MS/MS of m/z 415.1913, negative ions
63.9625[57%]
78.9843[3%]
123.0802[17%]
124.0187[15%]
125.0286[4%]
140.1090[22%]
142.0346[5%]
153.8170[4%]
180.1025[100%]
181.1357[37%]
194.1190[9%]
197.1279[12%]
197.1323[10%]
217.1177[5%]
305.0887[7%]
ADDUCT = [M+HCOO]-
FORMULA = C18H30N2O4S
FRAGMENTS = 197.1279 C10H17N2O2-; 194.1190 C11H16NO2-; 181.1357 C10H17N2O-; 180.1025 C10H14NO2-; 140.1090 C8H14NO-; 123.0802 C8H11O-; 63.9625 O2S-
RDBE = 5
SMILES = C1CCC(CCC(=O)NCC(=O)N2CCCC3(CCS(=O)(=O)C3)C2)C1
INSTRUMENT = Bruker timsTOF Pro 2
COLLISION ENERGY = 60 eV
CCS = 198.0
